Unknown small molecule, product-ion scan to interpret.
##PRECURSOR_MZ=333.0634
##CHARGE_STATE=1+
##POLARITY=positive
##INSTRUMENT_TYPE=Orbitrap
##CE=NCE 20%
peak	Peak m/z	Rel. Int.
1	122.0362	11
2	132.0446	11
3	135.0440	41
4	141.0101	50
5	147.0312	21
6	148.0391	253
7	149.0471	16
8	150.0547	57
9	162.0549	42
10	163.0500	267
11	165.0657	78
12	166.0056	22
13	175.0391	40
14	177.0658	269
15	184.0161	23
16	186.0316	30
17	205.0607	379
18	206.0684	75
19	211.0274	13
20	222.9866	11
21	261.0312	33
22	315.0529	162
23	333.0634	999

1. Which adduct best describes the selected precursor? [M+H]+
2. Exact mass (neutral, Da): 332.0564
3. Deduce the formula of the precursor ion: C16H14ClN2O4+
4. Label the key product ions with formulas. 205.0607 C10H9N2O3+; 177.0658 C9H9N2O2+; 163.0500 C8H7N2O2+
5. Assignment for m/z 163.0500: C8H7N2O2+
6. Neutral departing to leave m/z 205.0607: C6H5ClO
7. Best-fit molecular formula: C16H13ClN2O4
8. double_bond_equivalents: 11
9. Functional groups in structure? amide; benzene ring; aryl chloride
10. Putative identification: N-[(E)-1,3-benzodioxol-5-ylmethylideneamino]-2-(3-chlorophenoxy)acetamide
11. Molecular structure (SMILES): O=C(COc1cccc(Cl)c1)NN=Cc1ccc2c(c1)OCO2
